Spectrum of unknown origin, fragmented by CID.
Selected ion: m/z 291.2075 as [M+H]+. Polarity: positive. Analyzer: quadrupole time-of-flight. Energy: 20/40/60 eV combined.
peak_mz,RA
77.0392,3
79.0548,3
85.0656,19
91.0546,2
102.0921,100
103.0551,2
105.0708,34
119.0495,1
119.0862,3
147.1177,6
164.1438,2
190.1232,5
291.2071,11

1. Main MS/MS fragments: 190.1232 C12H16NO+; 147.1177 C11H15+; 119.0862 C9H11+; 102.0921 C5H12NO+; 85.0656 C5H9O+
2. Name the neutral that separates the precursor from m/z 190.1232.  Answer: C5H11NO
3. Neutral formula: C17H26N2O2
4. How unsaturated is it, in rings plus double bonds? 6
5. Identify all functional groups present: urea; benzene ring
6. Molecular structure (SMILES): c1cc(C)ccc1C(C)(C)CNC(=O)NC1CCOCC1
